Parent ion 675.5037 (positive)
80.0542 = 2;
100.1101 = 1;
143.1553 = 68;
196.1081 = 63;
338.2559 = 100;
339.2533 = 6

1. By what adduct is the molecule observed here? [2M+H]+
2. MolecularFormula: C17H31N5O2
3. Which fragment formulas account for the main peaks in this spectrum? 338.2559 C17H32N5O2+; 196.1081 C9H14N3O2+; 143.1553 C8H19N2+
4. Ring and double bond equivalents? 5
5. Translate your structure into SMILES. COCCn1nc(C)c(NC(=O)N2CCN(C)CC2C(C)C)c1C
6. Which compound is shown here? N-[1-(2-methoxyethyl)-3,5-dimethyl-1H-pyrazol-4-yl]-4-methyl-2-(propan-2-yl)piperazine-1-carboxamide
7. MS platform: Bruker timsTOF Pro 2
8. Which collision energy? stepped 20/40/60 eV
